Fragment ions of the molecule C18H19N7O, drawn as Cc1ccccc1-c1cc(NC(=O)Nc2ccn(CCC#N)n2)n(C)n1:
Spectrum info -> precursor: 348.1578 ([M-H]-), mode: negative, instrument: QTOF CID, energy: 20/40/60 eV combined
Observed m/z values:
[
82.042 <51> C3H4N3-
108.021 <100> C4H2N3O-
171.081 <42>
184.088 <12> C11H10N3-
186.104 <99> C11H12N3-
295.130 <4> C15H15N6O-
348.158 <7> C18H18N7O-
]
